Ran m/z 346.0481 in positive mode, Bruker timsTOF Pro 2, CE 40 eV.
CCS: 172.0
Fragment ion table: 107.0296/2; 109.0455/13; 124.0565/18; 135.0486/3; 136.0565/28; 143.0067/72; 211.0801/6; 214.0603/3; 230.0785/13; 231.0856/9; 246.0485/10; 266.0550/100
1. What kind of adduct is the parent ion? [M+H]+
2. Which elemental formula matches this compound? C15H14ClF2NO2S
3. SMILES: c1(NCc2cc(Cl)ccc2F)ccc(F)cc1CS(C)(=O)=O
